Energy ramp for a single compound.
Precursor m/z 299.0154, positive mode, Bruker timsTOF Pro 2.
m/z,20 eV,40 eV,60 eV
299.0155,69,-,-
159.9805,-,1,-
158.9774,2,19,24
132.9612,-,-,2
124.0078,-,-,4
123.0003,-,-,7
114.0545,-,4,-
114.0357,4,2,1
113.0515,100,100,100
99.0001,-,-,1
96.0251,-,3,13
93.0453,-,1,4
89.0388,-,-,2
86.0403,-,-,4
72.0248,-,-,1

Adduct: [M+H]+
Fragments: 113.0515 C5H6FN2+, 96.0251 C5H3FN+
Formula: C13H9Cl2FN2O
Smiles: O=C(Cc1ccc(Cl)c(Cl)c1)Nc1ccncc1F
